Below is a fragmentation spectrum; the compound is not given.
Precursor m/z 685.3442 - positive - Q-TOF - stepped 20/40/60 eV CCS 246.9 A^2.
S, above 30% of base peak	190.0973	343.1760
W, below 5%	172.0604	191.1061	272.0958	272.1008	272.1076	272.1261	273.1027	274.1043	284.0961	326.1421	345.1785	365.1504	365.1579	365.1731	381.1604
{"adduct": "[2M+H]+", "formula": "C18H22N4O3", "smiles": "CC(C)N1CC(C(=O)N(C)Cc2nc3ccccc3c(=O)[nH]2)CC1=O"}
